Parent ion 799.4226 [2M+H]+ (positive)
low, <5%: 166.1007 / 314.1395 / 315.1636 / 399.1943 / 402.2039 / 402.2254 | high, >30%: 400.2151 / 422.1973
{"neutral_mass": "399.2071", "formula": "C21H26FN5O2", "smiles": "O=C(Cn1cc(NC(=O)N2CCCC2c2ccc(F)cc2)cn1)NC1CCCC1", "name": "N-{1-[(cyclopentylcarbamoyl)methyl]-1H-pyrazol-4-yl}-2-(4-fluorophenyl)pyrrolidine-1-carboxamide", "instrument": "Bruker timsTOF Pro 2", "collision_energy": "40 eV", "ccs": "274.8"}
